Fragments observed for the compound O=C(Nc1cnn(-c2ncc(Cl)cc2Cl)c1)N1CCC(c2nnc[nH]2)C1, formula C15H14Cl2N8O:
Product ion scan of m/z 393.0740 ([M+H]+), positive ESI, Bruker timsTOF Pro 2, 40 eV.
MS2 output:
          mz       height   annotation
======================================
     95.0612            7      C5H7N2+
    122.0722          100
    139.0984            7     C6H11N4+
    165.0780           38     C7H9N4O+
    201.9940           13
    227.9734           12
    229.0044           11   C8H7Cl2N4+
    254.9841           17  C9H5Cl2N4O+
